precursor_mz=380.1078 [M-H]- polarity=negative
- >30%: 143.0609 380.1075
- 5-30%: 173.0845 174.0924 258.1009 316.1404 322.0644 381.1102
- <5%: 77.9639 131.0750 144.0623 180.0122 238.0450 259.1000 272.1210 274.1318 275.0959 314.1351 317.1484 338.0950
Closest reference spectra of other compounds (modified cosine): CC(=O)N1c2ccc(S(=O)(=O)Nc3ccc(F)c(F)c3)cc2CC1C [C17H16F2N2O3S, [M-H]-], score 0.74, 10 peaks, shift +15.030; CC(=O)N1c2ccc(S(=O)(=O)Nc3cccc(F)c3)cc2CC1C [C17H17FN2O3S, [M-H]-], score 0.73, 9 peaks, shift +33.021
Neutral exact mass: 381.1147
Which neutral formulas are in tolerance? C20H19N3O3S (+1.0 ppm), C12H18ClF6N5 (-1.1 ppm), C16H25ClFNO4S (-6.8 ppm), C13H26ClF2NO5S (-9.8 ppm); 129 CHNOPSFCl formulas within 10 ppm
Which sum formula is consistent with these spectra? C20H19N3O3S
Write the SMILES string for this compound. c1ccnc2c(NS(=O)(=O)c3ccc4c(c3)CC(C)N4C(C)=O)cccc12
Identified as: 1-acetyl-2-methyl-N-(quinolin-8-yl)-2,3-dihydro-1H-indole-5-sulfonamide
Which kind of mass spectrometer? Bruker timsTOF Pro 2
CE: 40 eV
CCS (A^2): 204.1
